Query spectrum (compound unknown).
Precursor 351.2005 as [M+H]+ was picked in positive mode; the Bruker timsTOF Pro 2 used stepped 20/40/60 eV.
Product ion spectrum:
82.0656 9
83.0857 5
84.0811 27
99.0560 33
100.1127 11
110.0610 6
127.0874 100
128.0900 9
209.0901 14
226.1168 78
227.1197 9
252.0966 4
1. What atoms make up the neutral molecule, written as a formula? C15H25F3N4O2
2. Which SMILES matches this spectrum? O=C(NC1CCCCC1)NC1CCN(C(=O)NCC(F)(F)F)CC1
